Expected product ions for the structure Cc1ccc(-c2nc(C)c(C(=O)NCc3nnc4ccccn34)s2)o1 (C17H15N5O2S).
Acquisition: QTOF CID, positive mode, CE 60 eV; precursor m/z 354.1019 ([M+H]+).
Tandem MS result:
(70.995, 26) | (78.034, 19) | (93.045, 20) | (108.045, 10) | (109.011, 14) | (120.056, 40) | (125.006, 26) | (132.056, 18) | (134.060, 5) | (137.006, 100) | (178.033, 58) | (206.028, 36)
CCS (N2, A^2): 190.8
